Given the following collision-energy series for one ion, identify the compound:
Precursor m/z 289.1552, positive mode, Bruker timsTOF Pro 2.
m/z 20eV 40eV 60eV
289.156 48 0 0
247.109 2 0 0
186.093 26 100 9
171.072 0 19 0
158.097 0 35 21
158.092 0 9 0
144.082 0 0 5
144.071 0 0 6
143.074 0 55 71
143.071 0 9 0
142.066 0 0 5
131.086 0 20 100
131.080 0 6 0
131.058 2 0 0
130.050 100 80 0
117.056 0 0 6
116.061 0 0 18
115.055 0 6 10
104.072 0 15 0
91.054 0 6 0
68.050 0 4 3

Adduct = [M+H]+
Fragments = 186.093 C12H12NO+; 158.097 C11H12N+; 143.074 C10H9N+; 130.050 C5H8NO3+; 104.072 C4H10NO2+
Formula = C16H20N2O3
Name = (3R,4R)-1-[6-(propan-2-yl)-1H-indole-2-carbonyl]pyrrolidine-3,4-diol
Smiles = c12ccc(C(C)C)cc1[nH]c(C(=O)N1CC(O)C(O)C1)c2
